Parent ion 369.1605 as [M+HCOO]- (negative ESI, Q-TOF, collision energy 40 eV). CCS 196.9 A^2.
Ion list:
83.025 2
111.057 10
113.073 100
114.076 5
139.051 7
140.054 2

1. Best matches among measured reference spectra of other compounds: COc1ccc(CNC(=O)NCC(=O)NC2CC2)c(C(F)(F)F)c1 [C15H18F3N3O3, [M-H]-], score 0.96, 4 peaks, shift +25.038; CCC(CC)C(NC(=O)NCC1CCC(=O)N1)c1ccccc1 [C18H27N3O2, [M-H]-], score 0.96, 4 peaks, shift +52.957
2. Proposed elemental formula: C15H24N4O2S
3. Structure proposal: C1(NC(=O)CNC(=O)NC(C)c2nc(C(C)(C)C)cs2)CC1
4. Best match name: 2-({[1-(4-tert-butyl-1,3-thiazol-2-yl)ethyl]carbamoyl}amino)-N-cyclopropylacetamide
